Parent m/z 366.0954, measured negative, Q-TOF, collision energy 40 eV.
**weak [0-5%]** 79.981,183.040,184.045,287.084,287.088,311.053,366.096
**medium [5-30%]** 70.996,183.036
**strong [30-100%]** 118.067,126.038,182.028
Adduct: [M-H]-
Candidate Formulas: C16H21N3O3S2 (+0.7 ppm), C11H21F4N3O2S2 (+4.2 ppm), C15H24Cl2FN3S (-6.9 ppm); 114 CHNOPSFCl formulas within 10 ppm
Formula: C16H21N3O3S2
Smiles: CCc1nc(C)c(C(=O)N(C)C(C)c2ccc(S(N)(=O)=O)cc2)s1
